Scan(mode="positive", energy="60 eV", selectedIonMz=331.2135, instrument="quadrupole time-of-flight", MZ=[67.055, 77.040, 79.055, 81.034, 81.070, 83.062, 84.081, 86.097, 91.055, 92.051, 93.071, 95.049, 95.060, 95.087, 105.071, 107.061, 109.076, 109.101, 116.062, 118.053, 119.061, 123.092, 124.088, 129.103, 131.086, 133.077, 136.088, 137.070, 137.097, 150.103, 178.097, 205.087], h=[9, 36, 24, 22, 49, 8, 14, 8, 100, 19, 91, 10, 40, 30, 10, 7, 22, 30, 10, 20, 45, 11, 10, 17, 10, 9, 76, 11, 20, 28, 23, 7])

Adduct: [M+H]+
Neutral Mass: 330.2056
Precursor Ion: C18H27N4O2+
Formula: C18H26N4O2
Groups: amide, lactam, pyrazole
Smiles: CC1CCC(=CC(=O)NC2CCC(=O)NC2c2ccnn2C)CC1
